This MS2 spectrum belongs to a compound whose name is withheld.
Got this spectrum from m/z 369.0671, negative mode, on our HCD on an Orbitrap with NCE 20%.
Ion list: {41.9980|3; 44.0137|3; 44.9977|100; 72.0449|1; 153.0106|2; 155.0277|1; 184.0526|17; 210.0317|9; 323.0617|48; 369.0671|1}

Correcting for [M+HCOO]-, the parent compound comes out at 369.0671 - 44.9982 = 324.0689 Da.
How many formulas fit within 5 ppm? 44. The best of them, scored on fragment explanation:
C11H15F3N4S2 -0.4 ppm, 100%
C10H18Cl2N6S -0.5 ppm, 100%
C11H7F3N8O -1.8 ppm, 100%
C10H11F3N4O5 +2.3 ppm, 100%
C15H17ClN2O2S -3.2 ppm, 100%
Both C15H17ClN2O2S and C11H15F3N4S2 annotate the same product ions, yet the formula is C15H17ClN2O2S (-3.2 ppm, RDBE 8).
Working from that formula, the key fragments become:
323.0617 C15H16ClN2O2S-, loss of formic acid from the adduct (CH2O2)
210.0317 C10H9ClNO2-, loss of C6H9NO2S
184.0526 C9H11ClNO-, loss of C7H7NO3S
41.9980 CNO-, loss of C15H18ClNO3S; cyanate
Likely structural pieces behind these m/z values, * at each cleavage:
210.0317 *C(=O)NCCC(O)c1cccc(Cl)c1
184.0526 *NCCC(O)c1cccc(Cl)c1
These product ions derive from O=C(NCCC(O)c1cccc(Cl)c1)NCc1cccs1, molecular formula C15H17ClN2O2S.
Stereochemistry: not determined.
